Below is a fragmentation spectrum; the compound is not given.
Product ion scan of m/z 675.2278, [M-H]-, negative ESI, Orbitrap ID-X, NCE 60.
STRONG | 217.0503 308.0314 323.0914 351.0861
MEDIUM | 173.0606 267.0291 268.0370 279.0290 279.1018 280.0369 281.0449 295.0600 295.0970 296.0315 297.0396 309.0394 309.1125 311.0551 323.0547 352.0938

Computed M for [M-H]-: 675.2278 + 1.0073 = 676.2351
How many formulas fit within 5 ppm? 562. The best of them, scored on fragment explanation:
C32H34F5N6O3P +0.1 ppm, 100%
C28H34F2N10O6S -0.1 ppm, 100%
C30H40N6O8S2 +0.3 ppm, 100%
C33H40O15 -2.4 ppm, 100%
Coverage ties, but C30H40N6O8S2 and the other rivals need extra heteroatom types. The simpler C33H40O15 is right (-2.4 ppm; RDBE 14).
Top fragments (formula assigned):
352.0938 C20H16O6-, loss of C13H23O9
351.0861 C20H15O6-, loss of C13H24O9
323.0914 C19H15O5-, loss of C14H24O10
308.0314 C17H8O6-, loss of C16H31O9
296.0315 C16H8O6-, loss of C17H31O9
280.0369 C16H8O5-, loss of C17H31O10
268.0370 C15H8O5-, loss of C18H31O10
Give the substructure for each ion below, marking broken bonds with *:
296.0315 *Oc1c(-c2ccc(OC)cc2)oc2c(*)c(O)cc(O)c2c1=O
280.0369 *c1c(-c2ccc(OC)cc2)oc2c(*)c(O)cc(O)c2c1=O
Reported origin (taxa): Epimedium sagittatum, Epimedium grandiflorum, among others
Identified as Sagittatoside A (C33H40O15); SMILES: COc1ccc(-c2oc3c(CC=C(C)C)c(O)cc(O)c3c(=O)c2OC2OC(C)C(O)C(O)C2OC2OC(CO)C(O)C(O)C2O)cc1
